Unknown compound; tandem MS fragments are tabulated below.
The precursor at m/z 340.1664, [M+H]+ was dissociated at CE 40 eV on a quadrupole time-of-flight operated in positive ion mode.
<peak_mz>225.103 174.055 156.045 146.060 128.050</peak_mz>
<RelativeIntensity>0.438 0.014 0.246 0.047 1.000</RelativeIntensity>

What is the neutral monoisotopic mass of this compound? 339.1583
Annotated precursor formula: C19H22N3O3+
For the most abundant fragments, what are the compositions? 225.103 C14H13N2O+, 156.045 C10H6NO+, 128.050 C9H6N+
Fragment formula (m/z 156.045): C10H6NO+
What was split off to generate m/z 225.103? C5H9NO2
Suggest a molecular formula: C19H21N3O3
Rings/DBs: 11
Contained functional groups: amide; benzene ring; pyridine; morpholine; pyrrolidine
Write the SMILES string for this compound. O=C(C1CCCN1C(=O)c1nccc2ccccc12)N1CCOCC1
Title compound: 1-[2-(morpholine-4-carbonyl)pyrrolidine-1-carbonyl]isoquinoline
